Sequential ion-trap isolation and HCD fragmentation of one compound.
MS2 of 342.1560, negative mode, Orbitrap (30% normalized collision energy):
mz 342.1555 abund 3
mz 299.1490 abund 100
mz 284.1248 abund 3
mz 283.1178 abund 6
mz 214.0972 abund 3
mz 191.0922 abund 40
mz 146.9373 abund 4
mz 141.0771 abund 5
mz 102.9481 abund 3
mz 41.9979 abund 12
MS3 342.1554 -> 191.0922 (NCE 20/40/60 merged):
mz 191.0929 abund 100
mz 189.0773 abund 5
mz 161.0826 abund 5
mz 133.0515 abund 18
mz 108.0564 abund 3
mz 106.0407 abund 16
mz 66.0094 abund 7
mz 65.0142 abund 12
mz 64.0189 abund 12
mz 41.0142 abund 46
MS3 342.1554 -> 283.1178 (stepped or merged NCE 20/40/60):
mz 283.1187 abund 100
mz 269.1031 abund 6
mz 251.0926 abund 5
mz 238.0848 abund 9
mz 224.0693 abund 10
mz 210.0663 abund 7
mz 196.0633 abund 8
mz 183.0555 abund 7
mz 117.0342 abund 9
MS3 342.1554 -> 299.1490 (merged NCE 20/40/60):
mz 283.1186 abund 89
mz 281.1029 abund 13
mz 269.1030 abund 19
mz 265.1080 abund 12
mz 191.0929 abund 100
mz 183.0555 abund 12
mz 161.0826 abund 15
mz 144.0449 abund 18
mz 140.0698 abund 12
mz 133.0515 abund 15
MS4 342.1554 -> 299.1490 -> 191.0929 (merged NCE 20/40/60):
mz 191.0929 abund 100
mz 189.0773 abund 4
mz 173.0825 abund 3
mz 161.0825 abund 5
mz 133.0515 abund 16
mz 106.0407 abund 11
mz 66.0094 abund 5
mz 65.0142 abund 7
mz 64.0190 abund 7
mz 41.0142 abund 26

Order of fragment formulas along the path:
C17H20N5O3- -(C2H5NO)-> C15H15N4O2-
C17H20N5O3- -(CHNO)-> C16H19N4O2- -(C7H8O)-> C9H11N4O-
Precursor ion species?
[M-H]-
What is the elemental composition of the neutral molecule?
C17H21N5O3
Give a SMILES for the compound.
COc1ccc(C2C(C(N)=O)=C(C)Nc3nc(CCCO)nn32)cc1
